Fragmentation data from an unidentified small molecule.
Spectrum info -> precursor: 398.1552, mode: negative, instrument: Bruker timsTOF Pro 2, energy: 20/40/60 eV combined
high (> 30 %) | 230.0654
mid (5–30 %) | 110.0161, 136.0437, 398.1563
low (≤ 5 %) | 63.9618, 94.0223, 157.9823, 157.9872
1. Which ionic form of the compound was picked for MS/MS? [M-H]-
2. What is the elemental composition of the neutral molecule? C18H26FN3O4S
3. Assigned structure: CCN(CC)S(=O)(=O)c1ccc(F)c(C(=O)NCCC(=O)N2CCCC2)c1
4. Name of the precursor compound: 5-(diethylsulfamoyl)-2-fluoro-N-[3-oxo-3-(pyrrolidin-1-yl)propyl]benzamide
